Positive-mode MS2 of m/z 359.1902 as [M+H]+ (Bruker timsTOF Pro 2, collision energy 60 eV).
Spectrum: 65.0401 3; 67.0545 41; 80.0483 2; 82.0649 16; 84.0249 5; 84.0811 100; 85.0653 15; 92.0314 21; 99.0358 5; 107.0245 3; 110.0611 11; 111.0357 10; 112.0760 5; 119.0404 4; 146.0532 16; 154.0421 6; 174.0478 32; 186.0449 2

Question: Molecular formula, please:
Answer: C16H24F2N4O3
Question: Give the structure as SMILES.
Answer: O=C(Nc1cnn(CC(F)F)c1)N1CCC(OCC2CCCO2)CC1
